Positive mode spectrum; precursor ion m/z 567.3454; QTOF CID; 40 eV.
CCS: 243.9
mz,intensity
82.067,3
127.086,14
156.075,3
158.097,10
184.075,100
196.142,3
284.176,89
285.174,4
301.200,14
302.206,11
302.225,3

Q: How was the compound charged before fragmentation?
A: [2M+H]+
Q: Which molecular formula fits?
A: C17H21N3O
Q: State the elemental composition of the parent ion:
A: C34H43N6O2+
Q: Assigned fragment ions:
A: 284.176 C17H22N3O+, 184.075 C12H10NO+, 158.097 C11H12N+, 127.086 C6H11N2O+, 82.067 C5H8N+
Q: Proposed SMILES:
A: Cn1c(C(=O)N2CCC(CN)C2)ccc1-c1ccccc1
